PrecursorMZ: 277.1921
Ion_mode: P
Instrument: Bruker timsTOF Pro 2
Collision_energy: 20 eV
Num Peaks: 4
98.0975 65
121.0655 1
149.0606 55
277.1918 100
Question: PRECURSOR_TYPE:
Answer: [M+H]+
Question: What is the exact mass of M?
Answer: 276.1838
Question: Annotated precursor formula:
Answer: C16H25N2O2+
Question: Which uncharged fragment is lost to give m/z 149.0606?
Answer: C7H16N2
Question: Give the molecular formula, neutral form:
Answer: C16H24N2O2
Question: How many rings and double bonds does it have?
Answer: 6
Question: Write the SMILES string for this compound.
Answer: C1CC(N(C)C(=O)c2ccc(C)c(OC)c2)CCN1C
